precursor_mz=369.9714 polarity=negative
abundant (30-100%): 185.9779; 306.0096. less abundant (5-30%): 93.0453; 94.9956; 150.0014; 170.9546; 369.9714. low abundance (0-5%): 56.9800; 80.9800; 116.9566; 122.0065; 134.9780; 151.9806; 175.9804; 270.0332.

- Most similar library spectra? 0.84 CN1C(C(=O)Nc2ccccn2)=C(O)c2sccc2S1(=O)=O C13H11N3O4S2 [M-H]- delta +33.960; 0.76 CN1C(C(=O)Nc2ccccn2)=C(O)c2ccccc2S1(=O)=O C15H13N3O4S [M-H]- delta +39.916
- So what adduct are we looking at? [M-H]-
- Determine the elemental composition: C13H10ClN3O4S2
- What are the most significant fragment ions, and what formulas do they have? 306.0096 C13H9ClN3O2S-, 185.9779 C7H5ClNOS-, 150.0014 C7H4NOS-, 93.0453 C5H5N2-
- What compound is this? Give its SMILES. c1cccc(NC(=O)C2=C(O)c3sc(Cl)cc3S(=O)(=O)N2C)n1
- Name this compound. Lornoxicam
- Which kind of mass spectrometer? Orbitrap ID-X
- CE: NCE 15/20/60 merged
